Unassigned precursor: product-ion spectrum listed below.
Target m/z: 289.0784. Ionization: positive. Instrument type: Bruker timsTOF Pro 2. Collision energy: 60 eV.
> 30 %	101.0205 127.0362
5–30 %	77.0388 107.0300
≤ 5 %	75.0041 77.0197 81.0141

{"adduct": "[M+H]+", "formula": "C15H10F2N2O2", "name": "2-{2-[(3,4-difluorophenyl)methoxy]phenyl}-1,3,4-oxadiazole", "smiles": "O(Cc1ccc(F)c(F)c1)c1ccccc1-c1nnco1"}
